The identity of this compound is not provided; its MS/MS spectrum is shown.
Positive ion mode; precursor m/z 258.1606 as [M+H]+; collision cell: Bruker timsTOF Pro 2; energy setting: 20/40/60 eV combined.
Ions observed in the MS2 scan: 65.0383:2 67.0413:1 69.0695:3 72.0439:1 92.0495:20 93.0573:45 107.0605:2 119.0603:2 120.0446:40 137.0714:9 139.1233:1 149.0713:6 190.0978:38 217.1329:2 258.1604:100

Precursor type [M+H]+; M(neutral) = 258.1606 - 1.0073 = 257.1533 Da.
Got 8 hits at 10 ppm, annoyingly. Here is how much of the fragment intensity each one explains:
C7H21ClFN7 +0.9 ppm, 32%
C15H19N3O +2.0 ppm, 96%
C12H20FN3O2 -2.5 ppm, 46%
C13H24NO2P -4.4 ppm, 39%
C8H16FN9 +8.0 ppm, 42%
Fragment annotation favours C15H19N3O, with a +2.0 ppm error and RDBE of 8.
Working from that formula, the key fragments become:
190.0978 C10H12N3O+, loss of C5H8
149.0713 C8H9N2O+, loss of C7H11N
137.0714 C7H9N2O+, loss of C8H11N
120.0446 C7H6NO+, loss of C8H14N2
93.0573 C6H7N+, loss of C9H13N2O
92.0495 C6H6N+, loss of C9H14N2O
69.0695 C5H9+, loss of C10H11N3O
Annotated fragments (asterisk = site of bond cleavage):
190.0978 *N(CCC#N)C(=O)Cc1cccnc1
137.0714 *CC(=O)N(CCC#N)C(*)C
120.0446 *C(=O)Cc1cccnc1
93.0573 *Cc1cccnc1
Best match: N-(2-cyanoethyl)-N-(1-cyclopropylethyl)-2-(pyridin-3-yl)acetamide (C15H19N3O), SMILES CC(C1CC1)N(CCC#N)C(=O)Cc1cccnc1
